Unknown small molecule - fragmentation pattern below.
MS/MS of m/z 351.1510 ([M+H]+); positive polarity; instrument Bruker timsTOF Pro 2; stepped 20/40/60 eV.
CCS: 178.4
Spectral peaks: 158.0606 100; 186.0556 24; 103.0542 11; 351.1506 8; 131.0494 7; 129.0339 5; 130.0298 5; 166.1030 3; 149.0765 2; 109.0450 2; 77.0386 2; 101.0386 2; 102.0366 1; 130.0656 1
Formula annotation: C21H19FN2O2
2D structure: C=C1c2ccccc2C(=O)N1CC(=O)N1CCCC1c1cccc(F)c1
Name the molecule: 2-{2-[2-(3-fluorophenyl)pyrrolidin-1-yl]-2-oxoethyl}-3-methylidene-2,3-dihydro-1H-isoindol-1-one
